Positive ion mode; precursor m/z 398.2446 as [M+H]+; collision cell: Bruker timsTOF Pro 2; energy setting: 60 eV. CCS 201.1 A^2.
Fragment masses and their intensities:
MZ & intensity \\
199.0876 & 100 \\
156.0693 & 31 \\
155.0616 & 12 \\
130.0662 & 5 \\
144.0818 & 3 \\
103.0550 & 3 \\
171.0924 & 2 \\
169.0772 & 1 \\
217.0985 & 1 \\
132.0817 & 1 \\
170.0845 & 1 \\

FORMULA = C23H31N3O3
SMILES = Cc1ccc(-n2nc(C(=O)N3CCC(OCC4CCCCO4)CC3)cc2C)cc1
